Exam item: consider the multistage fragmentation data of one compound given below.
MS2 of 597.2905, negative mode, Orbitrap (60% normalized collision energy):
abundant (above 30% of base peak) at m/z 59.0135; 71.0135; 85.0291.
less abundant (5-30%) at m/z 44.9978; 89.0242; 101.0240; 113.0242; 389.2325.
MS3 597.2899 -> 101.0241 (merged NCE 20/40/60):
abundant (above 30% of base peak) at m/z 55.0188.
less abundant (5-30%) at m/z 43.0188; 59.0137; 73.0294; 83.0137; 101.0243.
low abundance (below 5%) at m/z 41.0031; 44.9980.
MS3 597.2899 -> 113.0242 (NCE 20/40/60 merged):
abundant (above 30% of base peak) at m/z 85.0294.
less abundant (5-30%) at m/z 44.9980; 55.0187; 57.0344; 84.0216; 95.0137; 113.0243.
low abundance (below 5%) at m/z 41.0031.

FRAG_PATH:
C30H45O12- -(C26H40O9)-> C4H5O3-
C30H45O12- -(C25H40O9)-> C5H5O3-
- What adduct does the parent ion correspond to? [M+HCOO]-
- Identify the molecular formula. C29H44O10
- Which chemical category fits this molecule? Steroids and steroid derivatives / Steroid lactones
- Report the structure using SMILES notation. CC12CCC(OC3OC(CO)C(O)C(O)C3O)CC1(O)CCC1C2CCC2(C)C(C3=CC(=O)OC3)CCC12O
- Source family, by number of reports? Apocynaceae
